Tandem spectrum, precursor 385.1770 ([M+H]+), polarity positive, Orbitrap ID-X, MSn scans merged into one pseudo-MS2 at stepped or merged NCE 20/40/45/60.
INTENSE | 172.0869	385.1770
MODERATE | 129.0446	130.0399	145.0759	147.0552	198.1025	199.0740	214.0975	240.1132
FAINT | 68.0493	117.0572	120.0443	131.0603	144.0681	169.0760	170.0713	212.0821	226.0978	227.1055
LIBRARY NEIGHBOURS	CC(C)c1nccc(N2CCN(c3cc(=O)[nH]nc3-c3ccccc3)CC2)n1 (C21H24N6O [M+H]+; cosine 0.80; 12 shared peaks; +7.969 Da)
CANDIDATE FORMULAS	C22H20N6O (-0.4 ppm), C18H31ClF2O2S (-1.1 ppm), C11H25FN8O4S (-1.6 ppm), C19H26F2N2O2S (+3.7 ppm), C17H30ClFO6 (-4.6 ppm); 46 CHNOPSFCl formulas within 5 ppm
FORMULA	C22H20N6O
FRAGMENTS	214.0975 C12H12N3O+; 199.0740 C11H9N3O+; 198.1025 C12H12N3+; 172.0869 C10H10N3+; 145.0759 C9H9N2+
RDBE	16
SMILES	O=c1cc(N2CCN(c3cnc4ccccc4n3)CC2)c(-c2ccccc2)n[nH]1
